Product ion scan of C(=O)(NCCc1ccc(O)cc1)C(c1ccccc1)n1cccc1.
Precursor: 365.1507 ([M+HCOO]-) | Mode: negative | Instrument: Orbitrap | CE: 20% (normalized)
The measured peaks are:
S [above 30% of base peak]: 319.1441 [C20H19N2O2-]
M [5-30%]: 44.9976 162.0551 [C9H8NO2-]
W [below 5%]: 41.9980 [CNO-] 156.0811 [C11H10N-]
